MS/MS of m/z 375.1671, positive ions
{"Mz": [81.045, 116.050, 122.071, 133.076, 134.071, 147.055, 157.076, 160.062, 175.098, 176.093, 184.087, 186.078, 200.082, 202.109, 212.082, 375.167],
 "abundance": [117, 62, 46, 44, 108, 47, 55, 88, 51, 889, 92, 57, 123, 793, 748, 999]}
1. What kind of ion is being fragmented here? [M+H]+
2. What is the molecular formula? C19H18N8O
3. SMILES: n1cnn2c(N3CC(n4nc(-c5ccncc5)ccc4=O)C3)c(C)c(C)nc12
4. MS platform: Orbitrap ID-X
5. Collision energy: NCE 20/45/60 merged
